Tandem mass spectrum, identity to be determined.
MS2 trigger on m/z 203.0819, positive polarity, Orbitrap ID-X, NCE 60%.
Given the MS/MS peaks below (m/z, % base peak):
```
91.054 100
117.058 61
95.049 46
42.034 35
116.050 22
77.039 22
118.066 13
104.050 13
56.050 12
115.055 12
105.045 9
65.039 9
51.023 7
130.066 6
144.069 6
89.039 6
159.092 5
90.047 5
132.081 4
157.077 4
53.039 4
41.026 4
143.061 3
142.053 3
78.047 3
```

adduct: [M+H]+
formula: C11H10N2O2
name: 1-methyl-3-phenyl-1H-pyrazole-5-carboxylic acid
smiles: Cn1nc(-c2ccccc2)cc1C(=O)O
